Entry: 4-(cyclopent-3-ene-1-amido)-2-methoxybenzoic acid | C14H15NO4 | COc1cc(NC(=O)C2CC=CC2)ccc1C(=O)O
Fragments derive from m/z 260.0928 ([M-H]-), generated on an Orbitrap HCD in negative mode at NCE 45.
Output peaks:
ABUNDANT (>30%):
178.0147,134.0249,122.0614,107.0378
